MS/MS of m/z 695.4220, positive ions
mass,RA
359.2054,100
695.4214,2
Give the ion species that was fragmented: [2M+Na]+
Deduce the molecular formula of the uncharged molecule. C17H28N4O3
Write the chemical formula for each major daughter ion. 359.2054 C17H28N4NaO3+
Instrument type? Bruker timsTOF Pro 2
CE: 20 eV
CCS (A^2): 254.1
